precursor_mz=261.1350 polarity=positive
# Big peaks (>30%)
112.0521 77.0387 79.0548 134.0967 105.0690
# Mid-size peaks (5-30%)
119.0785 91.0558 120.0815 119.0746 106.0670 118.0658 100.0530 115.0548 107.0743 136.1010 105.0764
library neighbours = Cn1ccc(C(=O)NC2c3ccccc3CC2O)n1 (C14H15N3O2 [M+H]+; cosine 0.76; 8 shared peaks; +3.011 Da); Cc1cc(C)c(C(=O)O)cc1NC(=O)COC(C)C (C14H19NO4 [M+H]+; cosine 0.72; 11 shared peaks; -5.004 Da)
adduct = [M+H]+
neutral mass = 260.1273
candidate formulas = C13H16N4O2 (+1.5 ppm), C10H17FN4O3 (-2.9 ppm), C11H21N2O3P (-4.8 ppm), C12H20O6 (+6.7 ppm); 11 CHNOPSFCl formulas within 10 ppm
formula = C13H16N4O2
fragments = 134.0967 C9H12N+; 120.0815 C8H10N+; 119.0746 C8H9N+; 112.0521 C4H6N3O+; 106.0670 C7H8N+; 105.0690 C8H9+; 91.0558 C7H7+; 77.0387 C6H5+
diagnostic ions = 77.0387 = phenyl
smiles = Cc1ccc(NC(=O)Cn2ncn(C)c2=O)c(C)c1
name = N-(2,4-dimethylphenyl)-2-(4-methyl-5-oxo-4,5-dihydro-1H-1,2,4-triazol-1-yl)acetamide
instrument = Bruker timsTOF Pro 2
collision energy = 60 eV
ccs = 158.9
